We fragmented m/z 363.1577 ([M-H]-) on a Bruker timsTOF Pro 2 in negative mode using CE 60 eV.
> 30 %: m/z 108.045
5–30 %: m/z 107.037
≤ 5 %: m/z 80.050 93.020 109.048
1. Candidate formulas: C19H20N6O2 (+0.6 ppm), C13H28ClF3N4S (-7.0 ppm), C12H25N6O5P (+7.1 ppm); 75 CHNOPSFCl formulas within 10 ppm
2. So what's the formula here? C19H20N6O2
3. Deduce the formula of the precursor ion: C19H19N6O2-
4. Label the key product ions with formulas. 108.045 C6H6NO-, 107.037 C4H3N4-
5. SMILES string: Cc1ccc(OCc2cccc(C(=O)N3CCCC3c3nnn[nH]3)c2)cn1
